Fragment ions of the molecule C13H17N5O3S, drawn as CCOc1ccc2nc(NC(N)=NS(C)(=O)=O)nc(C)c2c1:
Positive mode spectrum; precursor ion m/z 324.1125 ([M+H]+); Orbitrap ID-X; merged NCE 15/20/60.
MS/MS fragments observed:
159.0555 133 C9H7N2O+
172.0747 30
176.0822 34 C9H10N3O+
177.0661 253
187.0869 51 C11H11N2O+
200.0696 152
201.0774 678 C10H9N4O+
205.0975 140
229.1087 700 C12H13N4O+
307.0860 999 C13H15N4O3S+
324.1125 672 C13H18N5O3S+
